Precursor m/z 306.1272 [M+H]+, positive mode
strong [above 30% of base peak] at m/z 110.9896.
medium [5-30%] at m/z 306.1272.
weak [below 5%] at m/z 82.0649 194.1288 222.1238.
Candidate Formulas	C15H19N3O2S (+0.4 ppm), C14H21ClFNO3 (+1.7 ppm), C9H22Cl2FN5O (+4.5 ppm), C10H19F4N3OS (+4.7 ppm); 20 CHNOPSFCl formulas within 5 ppm
Formula	C15H19N3O2S
Precursor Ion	C15H20N3O2S+
Rdbe	8
Smiles	CC(C)c1nnc(C2CCN(C(=O)c3ccsc3)CC2)o1
Instrument	Orbitrap ID-X
Collision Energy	NCE 30%
